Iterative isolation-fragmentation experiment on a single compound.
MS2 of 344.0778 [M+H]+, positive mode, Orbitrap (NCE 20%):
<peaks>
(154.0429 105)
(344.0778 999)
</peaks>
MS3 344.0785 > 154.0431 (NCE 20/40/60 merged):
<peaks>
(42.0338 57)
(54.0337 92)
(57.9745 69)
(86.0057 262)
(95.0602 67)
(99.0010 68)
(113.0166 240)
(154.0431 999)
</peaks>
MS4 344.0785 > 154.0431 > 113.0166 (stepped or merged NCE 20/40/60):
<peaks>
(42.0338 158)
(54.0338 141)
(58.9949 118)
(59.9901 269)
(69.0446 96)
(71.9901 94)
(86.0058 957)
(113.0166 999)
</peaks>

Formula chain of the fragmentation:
C13H13F3N5OS+ -(C7H5F3N2O)-> C6H8N3S+ -(C2H3N)-> C4H5N2S+
1. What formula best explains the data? C13H12F3N5OS
2. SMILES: Cc1nnc(N2CC(NC(=O)c3ccc(C(F)(F)F)nc3)C2)s1
3. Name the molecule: N-[1-(5-Methyl-1,3,4-thiadiazol-2-yl)azetidin-3-yl]-6-(trifluoromethyl)pyridine-3-carboxamide
